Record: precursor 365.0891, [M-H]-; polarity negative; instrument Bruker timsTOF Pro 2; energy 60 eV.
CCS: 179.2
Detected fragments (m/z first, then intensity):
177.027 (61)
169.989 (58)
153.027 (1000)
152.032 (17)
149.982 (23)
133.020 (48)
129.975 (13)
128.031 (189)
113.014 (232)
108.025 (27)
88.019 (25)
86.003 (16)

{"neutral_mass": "366.0962", "precursor_ion": "C16H15F2N4O2S-", "fragments": "128.031 C6H4F2N-", "formula": "C16H16F2N4O2S", "rdbe": "10", "groups": "amide; lactam; aniline nitrogen; benzene ring; thiazole; aryl fluoride", "name": "2-[(3,5-difluorophenyl)amino]-N-ethyl-N-(2-oxopyrrolidin-3-yl)-1,3-thiazole-4-carboxamide", "smiles": "CCN(C(=O)c1csc(Nc2cc(F)cc(F)c2)n1)C1CCNC1=O"}
